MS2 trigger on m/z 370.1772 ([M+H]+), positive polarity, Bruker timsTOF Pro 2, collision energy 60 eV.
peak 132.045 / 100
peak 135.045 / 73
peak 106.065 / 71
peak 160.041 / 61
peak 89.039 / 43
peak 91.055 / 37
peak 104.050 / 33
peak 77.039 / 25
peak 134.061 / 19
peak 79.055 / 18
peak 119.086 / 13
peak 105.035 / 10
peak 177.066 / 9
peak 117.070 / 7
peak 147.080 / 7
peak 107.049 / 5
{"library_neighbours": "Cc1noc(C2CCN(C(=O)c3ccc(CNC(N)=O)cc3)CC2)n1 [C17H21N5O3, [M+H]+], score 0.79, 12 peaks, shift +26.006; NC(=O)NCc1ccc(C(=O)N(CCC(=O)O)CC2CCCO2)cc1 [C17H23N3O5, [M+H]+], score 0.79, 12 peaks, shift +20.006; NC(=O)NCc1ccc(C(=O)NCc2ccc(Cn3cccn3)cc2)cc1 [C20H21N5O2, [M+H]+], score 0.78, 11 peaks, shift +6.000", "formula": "C20H23N3O4", "fragments": "160.041 C9H6NO2+, 132.045 C8H6NO+, 106.065 C7H8N+, 91.055 C7H7+, 89.039 C7H5+", "smiles": "CC(C)(CNC(=O)c1ccc(CNC(N)=O)cc1)c1ccc2c(c1)OCO2"}
